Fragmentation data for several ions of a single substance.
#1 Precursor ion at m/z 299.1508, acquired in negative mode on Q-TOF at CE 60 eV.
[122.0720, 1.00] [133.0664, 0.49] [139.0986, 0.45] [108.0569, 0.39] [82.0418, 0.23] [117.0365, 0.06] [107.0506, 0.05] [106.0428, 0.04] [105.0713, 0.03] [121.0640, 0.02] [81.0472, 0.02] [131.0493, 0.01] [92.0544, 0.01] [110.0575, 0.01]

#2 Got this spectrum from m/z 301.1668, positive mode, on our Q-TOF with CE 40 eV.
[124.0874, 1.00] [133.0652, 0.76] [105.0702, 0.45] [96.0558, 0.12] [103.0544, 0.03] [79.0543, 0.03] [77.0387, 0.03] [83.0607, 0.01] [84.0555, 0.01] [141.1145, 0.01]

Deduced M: 300.1581 from 299.1508 as [M-H]-, 300.1595 from 301.1668 as [M+H]+.
Anyone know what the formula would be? C16H20N4O2. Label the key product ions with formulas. from the [M+H]+ precursor, 133.0652 C9H9O+, 124.0874 C6H10N3+, 105.0702 C8H9+, 103.0544 C8H7+, 96.0558 C4H6N3+. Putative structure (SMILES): CCC(NC(=O)C1CCOc2ccccc21)c1nc(C)n[nH]1.
